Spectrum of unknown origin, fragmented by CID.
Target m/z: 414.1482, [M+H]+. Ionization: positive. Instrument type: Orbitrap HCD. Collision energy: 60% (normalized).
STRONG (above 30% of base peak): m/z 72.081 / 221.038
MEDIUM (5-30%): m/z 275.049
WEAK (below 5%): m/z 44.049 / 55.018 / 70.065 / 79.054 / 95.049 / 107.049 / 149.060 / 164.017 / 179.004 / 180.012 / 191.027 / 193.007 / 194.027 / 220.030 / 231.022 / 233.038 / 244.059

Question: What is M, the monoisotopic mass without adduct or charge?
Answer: 413.1409
Question: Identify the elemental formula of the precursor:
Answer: C21H24N3O4S+
Question: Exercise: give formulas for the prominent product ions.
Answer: 275.049 C13H11N2O3S+, 221.038 C10H9N2O2S+, 107.049 C7H7O+, 72.081 C4H10N+, 55.018 C3H3O+
Question: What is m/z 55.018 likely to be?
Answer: C3H3O+
Question: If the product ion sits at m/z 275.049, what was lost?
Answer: C8H13NO
Question: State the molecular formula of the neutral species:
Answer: C21H23N3O4S
Question: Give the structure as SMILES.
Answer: CN(C)CCN(C(=O)CCOc1ccccc1)c1nc2cc3c(cc2s1)OCO3
